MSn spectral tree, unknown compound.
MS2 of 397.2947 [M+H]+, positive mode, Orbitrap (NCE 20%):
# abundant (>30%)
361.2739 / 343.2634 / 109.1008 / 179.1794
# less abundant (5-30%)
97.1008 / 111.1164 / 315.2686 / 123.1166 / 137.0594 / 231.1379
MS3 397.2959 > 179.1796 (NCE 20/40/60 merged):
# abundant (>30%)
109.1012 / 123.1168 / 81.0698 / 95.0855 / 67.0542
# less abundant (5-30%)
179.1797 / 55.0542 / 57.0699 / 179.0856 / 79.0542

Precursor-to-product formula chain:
C23H41O5+ -(C10H18O5)-> C13H23+
1. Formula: C23H40O5
2. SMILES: CCC(C)CC(C)CC(CO)CC(C)C=C(C)C=C(CC(C)C(=O)O)C(=O)O
3. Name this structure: Radiclonic acid
